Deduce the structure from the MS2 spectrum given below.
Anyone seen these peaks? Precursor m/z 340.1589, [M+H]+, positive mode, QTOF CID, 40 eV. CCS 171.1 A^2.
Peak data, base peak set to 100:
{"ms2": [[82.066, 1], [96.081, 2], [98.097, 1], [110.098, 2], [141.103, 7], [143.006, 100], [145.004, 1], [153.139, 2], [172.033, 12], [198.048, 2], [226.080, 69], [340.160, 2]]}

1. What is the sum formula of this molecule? C17H23ClFN3O
2. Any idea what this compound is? 1-{1-[(2-chloro-5-fluorophenyl)methyl]piperidin-4-yl}pyrrolidine-2-carboxamide
3. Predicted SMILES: NC(=O)C1CCCN1C1CCN(Cc2cc(F)ccc2Cl)CC1
